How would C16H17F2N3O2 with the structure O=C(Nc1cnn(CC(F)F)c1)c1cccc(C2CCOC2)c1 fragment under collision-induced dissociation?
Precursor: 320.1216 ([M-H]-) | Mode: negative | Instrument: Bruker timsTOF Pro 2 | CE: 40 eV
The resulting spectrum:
Abundant, 30-100%: 108.0205 [C4H2N3O-] / 255.1022 [C14H13N3O2-] | Less abundant, 5-30%: 147.0810 [C10H11O-] / 225.1028 [C14H13N2O-] / 226.0746 [C13H10N2O2-] / 228.0906 [C13H12N2O2-] / 253.0983 [C15H13N2O2-] / 320.1239 [C16H16F2N3O2-] | Low abundance, 0-5%: 125.0149 / 221.0727 / 223.0879 [C14H11N2O-] / 238.1003 / 254.0962 / 280.1097 [C16H14N3O2-]
